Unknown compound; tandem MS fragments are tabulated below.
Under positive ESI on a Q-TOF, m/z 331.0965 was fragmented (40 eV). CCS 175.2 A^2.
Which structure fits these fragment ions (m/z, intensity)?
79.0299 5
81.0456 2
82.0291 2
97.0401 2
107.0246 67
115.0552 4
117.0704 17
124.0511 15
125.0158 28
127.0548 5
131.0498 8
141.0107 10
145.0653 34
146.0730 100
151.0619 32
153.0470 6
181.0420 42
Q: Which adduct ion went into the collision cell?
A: [M+H]+
Q: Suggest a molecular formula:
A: C16H15ClN4O2
Q: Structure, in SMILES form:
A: Cc1noc2ncnc(NC3CCCOc4c(Cl)cccc43)c12
